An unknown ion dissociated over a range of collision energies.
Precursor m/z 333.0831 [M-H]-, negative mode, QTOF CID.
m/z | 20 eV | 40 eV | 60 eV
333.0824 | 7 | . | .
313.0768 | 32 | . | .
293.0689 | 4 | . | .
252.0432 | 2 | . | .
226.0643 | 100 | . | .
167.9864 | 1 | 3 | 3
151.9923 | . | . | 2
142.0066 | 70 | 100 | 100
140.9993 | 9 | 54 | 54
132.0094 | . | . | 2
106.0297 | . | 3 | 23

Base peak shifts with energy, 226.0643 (C11H13ClNO2-) first, then 142.0066 (C6H5ClNO-) at the top of the ramp.
- Interpreted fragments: 313.0768 C14H15ClFN2O3-; 226.0643 C11H13ClNO2-; 142.0066 C6H5ClNO-; 106.0297 C6H4NO-
- Molecular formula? C14H17ClF2N2O3
- Putative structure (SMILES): FC(F)CNC(=O)Nc1cc(Cl)ccc1OCC1CCOC1
